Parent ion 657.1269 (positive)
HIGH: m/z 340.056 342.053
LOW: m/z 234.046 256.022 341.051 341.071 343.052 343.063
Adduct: [2M+Na]+
Formula: C14H12ClN5O2
Instrument: Bruker timsTOF Pro 2
Collision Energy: 40 eV
Ccs: 254.3
